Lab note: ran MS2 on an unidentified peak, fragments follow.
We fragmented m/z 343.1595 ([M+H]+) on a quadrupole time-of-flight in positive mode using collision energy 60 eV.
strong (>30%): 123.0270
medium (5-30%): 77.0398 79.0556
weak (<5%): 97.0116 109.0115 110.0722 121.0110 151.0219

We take [M+H]+, so the intact neutral weighs 343.1595 - 1.0073 = 342.1522 Da.
Accurate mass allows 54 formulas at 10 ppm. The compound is C18H22N4OS (+2.3 ppm, 10 rings plus double bonds).
Peak-by-peak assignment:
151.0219 C8H7OS+, loss of C10H16N4
123.0270 C7H7S+, loss of C11H16N4O
97.0116 C5H5S+, loss of C13H18N4O
79.0556 C6H7+, loss of C12H16N4OS
Putative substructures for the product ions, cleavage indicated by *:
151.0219 *C(=O)c1sccc1C1CC1
123.0270 *c1sccc1C1CC1
So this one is N-[1-(3-cyclopropylthiophene-2-carbonyl)piperidin-4-yl]-N-methylpyridazin-3-amine, C18H22N4OS, with SMILES CN(c1cccnn1)C1CCN(C(=O)c2sccc2C2CC2)CC1.
